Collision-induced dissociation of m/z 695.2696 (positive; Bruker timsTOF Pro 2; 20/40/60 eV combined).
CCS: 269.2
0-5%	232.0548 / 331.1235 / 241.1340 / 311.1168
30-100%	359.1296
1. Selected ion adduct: [2M+Na]+
2. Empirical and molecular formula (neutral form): C16H18F2N4O2
3. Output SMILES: c1(C(F)(F)Cn2cc(C(=O)N3CCC(OC)C3)nn2)ccccc1
